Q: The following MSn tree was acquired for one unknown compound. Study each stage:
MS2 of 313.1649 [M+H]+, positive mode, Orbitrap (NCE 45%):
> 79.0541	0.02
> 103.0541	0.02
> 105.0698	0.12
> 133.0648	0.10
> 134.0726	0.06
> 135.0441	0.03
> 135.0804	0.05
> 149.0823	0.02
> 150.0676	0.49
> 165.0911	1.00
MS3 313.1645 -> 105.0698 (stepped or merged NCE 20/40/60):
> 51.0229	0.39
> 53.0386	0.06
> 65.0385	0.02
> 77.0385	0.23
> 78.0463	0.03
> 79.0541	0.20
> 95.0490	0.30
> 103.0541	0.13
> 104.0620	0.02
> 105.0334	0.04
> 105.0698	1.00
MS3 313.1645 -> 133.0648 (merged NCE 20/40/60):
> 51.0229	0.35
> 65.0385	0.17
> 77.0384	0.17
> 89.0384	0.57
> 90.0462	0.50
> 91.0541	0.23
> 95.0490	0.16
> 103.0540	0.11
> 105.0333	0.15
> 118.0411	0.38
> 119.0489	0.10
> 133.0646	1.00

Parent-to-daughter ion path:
C17H21N4O2+ -(C9H12N4O2)-> C8H9+
C17H21N4O2+ -(C8H12N4O)-> C9H9O+
- Write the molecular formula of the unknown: C17H20N4O2
- Write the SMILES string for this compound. COc1ccc(CCNc2nccn3nc(C)cc23)cc1OC
